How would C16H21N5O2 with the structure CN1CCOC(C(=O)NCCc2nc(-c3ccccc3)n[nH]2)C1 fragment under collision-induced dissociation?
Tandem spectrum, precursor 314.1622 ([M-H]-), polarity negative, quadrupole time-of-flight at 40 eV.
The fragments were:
115.042	4
157.065	7
158.073	100	C9H8N3-
170.072	8	C10H8N3-
187.099	85	C10H11N4-
314.163	5	C16H20N5O2-
Ion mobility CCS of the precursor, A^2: 178.5
